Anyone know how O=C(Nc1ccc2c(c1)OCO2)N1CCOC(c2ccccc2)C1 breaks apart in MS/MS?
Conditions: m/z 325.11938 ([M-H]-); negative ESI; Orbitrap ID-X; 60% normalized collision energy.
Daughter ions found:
(205.09830, 31) C11H13N2O2-
(136.04033, 7) C7H6NO2-
(134.02463, 8) C7H4NO2-
(132.08178, 100) C9H10N-
(132.00925, 5) C7H2NO2-
(119.05016, 10) C8H7O-
(108.04538, 8) C6H6NO-
(107.03757, 4) C6H5NO-
(95.01368, 7) C5H3O2-
(93.03430, 4) C6H5O-
(92.05044, 5) C6H6N-
(65.99824, 6) C3NO-
